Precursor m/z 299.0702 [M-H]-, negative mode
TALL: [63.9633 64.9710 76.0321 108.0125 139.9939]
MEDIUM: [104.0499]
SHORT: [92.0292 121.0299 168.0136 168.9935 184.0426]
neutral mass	300.0780
formula	C12H16N2O5S
smiles	S(=O)(=O)(c1ccc(C(=O)NC(C)C(=O)O)cc1)N(C)C
instrument	Bruker timsTOF Pro 2
collision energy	60 eV
ccs	175.2
